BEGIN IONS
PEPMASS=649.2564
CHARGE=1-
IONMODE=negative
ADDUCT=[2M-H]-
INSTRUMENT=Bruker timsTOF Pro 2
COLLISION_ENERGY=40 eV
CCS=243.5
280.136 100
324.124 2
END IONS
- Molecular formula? C19H19NO4
- Fragmentation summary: 280.136 C18H18NO2-
- Which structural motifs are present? carboxylic acid; amide; benzene ring
- Connectivity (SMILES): CC1(C)COc2c(C(=O)Nc3cccc(CC(=O)O)c3)cccc21
